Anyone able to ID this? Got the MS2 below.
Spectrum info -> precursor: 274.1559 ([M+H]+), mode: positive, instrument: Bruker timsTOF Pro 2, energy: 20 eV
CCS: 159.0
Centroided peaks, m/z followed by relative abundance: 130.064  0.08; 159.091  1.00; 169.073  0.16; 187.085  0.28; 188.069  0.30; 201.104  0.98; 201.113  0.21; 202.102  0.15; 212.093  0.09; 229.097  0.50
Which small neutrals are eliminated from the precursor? C2H7N (dimethylamine or ethylamine) to 229.097
Based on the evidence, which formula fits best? C15H19N3O2
Groups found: amide, benzene ring, indole
Proposed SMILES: CC(=O)NC(Cc1c[nH]c2ccccc12)C(=O)N(C)C
